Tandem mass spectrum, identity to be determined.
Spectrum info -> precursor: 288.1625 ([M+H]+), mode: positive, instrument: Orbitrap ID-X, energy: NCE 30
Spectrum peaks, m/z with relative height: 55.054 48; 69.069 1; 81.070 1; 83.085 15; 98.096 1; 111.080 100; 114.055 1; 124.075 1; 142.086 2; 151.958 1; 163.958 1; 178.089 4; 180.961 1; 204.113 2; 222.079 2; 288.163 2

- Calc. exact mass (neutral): 287.1555
- Interpret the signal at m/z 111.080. C7H11O+
- What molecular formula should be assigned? C14H25NO3S
- Annotation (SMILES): CCCC1(C(=O)N2CCCC(S(C)(=O)=O)CC2)CC1
